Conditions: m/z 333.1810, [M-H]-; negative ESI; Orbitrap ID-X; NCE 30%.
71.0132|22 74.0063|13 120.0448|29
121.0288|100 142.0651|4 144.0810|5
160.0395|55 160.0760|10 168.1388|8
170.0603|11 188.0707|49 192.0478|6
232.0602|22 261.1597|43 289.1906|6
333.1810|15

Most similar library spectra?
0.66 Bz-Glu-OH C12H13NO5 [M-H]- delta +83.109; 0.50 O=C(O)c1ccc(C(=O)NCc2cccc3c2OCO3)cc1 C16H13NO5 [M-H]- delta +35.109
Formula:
C18H26N2O4
Assign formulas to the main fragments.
261.1597 C15H21N2O2-, 188.0707 C11H10NO2-, 160.0395 C9H6NO2-, 120.0448 C7H6NO-, 71.0132 C3H3O2-
Chemical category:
Organic acids and derivatives > Carboxylic acids and derivatives > Amino acids, peptides, and analogues
Functional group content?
carboxylic acid, amide, benzene ring
SMILES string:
CCCN(CCC)C(=O)C(CCC(=O)O)NC(=O)c1ccccc1
What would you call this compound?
proglumide
